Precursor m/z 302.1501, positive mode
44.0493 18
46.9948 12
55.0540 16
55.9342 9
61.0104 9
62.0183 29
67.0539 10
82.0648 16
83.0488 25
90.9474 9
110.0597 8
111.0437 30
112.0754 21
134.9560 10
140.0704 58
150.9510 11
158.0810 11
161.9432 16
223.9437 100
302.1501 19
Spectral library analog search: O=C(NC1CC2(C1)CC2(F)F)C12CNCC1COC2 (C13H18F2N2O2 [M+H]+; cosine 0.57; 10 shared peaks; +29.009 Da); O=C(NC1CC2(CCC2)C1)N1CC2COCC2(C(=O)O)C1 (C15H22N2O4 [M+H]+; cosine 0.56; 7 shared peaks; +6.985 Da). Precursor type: [M+H]+. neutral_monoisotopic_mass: 301.1426. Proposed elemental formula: C16H19N3O3. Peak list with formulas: 112.0754 C6H10NO+, 110.0597 C6H8NO+, 83.0488 C5H7O+, 82.0648 C5H8N+, 67.0539 C5H7+, 55.0540 C4H7+, 44.0493 C2H6N+. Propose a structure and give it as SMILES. CCOc1ccc(-c2noc(C34CNCC3COC4)n2)cc1. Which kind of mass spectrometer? Orbitrap ID-X. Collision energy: merged NCE 15/20/30/60.
